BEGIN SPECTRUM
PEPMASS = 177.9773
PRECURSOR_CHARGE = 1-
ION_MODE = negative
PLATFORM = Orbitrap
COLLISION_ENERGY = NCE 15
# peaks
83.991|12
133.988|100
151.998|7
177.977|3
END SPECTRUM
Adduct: [M-H]-
Formula: C5H3F2NO2S
Neutral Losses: CO2 (carbon dioxide) to 133.988
Smiles: s1ccnc1C(F)(F)C(=O)O
